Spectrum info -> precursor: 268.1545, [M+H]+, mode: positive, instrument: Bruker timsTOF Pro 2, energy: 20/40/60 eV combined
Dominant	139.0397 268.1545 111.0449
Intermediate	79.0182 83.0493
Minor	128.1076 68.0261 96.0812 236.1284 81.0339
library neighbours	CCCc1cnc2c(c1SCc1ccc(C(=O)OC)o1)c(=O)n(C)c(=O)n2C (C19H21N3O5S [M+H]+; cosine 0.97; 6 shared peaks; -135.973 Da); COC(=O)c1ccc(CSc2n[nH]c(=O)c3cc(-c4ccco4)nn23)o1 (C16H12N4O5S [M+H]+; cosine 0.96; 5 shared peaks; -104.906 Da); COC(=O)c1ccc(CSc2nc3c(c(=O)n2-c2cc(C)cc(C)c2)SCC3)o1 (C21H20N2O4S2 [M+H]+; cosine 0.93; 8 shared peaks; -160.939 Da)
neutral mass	267.1471
formula	C14H21NO4
fragments	139.0397 C7H7O3+, 128.1076 C7H14NO+, 111.0449 C6H7O2+, 83.0493 C5H7O+, 79.0182 C5H3O+, 68.0261 C4H4O+
smiles	c1cc(CN2CCCC(COC)C2)oc1C(=O)OC
